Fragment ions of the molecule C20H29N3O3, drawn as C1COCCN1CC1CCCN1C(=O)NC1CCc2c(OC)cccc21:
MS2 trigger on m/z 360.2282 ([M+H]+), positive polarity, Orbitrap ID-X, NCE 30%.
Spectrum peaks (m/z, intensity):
m/z 84.0807 intensidad 47 (C5H10N+) / m/z 127.0866 intensidad 25 (C6H11N2O+) / m/z 147.0805 intensidad 19 (C10H11O+) / m/z 171.1493 intensidad 100 (C9H19N2O+) / m/z 197.1287 intensidad 2 (C10H17N2O2+)
m/z 214.1552 intensidad 7 (C10H20N3O2+) / m/z 360.2278 intensidad 2 (C20H30N3O3+)
